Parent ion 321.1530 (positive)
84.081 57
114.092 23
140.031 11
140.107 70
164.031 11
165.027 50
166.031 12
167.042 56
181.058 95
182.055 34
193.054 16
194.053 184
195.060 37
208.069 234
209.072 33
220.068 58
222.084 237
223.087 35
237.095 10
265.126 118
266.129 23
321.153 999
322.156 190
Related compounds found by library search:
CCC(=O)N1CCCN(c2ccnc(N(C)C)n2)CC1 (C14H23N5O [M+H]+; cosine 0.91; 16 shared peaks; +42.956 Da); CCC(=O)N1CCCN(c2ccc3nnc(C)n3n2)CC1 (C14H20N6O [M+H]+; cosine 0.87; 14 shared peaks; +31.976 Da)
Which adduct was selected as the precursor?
[M+H]+
Formulas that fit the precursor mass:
C16H18F2N4O (+2.7 ppm), C10H20N6O6 (+4.0 ppm), C16H21FN4S (-4.3 ppm), C14H24O8 (-4.4 ppm), C13H24F4O2S (+7.5 ppm); 34 CHNOPSFCl formulas within 10 ppm
Elemental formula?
C16H18F2N4O
Annotate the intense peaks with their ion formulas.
265.126 C13H15F2N4+, 222.084 C11H10F2N3+, 220.068 C11H8F2N3+, 208.069 C10H8F2N3+, 194.053 C9H6F2N3+, 167.042 C8H5F2N2+, 140.107 C8H14NO+, 84.081 C5H10N+
Give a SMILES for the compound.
CCC(=O)N1CCCN(c2ncnc3cc(F)c(F)cc23)CC1
Which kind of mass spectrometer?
Bruker timsTOF Pro 2
Which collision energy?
20/40/60 eV combined
Collision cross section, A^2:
167.6
